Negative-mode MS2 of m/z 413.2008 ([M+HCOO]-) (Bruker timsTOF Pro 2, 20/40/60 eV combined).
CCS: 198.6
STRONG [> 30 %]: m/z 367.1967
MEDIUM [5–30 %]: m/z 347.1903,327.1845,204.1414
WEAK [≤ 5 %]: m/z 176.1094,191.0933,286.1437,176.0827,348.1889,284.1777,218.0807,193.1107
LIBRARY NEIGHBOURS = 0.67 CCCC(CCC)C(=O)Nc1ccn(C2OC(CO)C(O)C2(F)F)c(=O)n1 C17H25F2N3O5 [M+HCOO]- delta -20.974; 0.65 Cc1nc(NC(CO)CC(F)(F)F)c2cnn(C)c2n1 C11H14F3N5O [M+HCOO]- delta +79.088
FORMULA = C18H26F2N4O2
PRECURSOR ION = C19H27F2N4O4-
NEUTRAL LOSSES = CH2O2 (formic acid from the adduct) to 367.1967
SMILES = CC1CC(NC(=O)C2CC(F)(F)CCC2(C)C)C(=O)N1c1cnn(C)c1
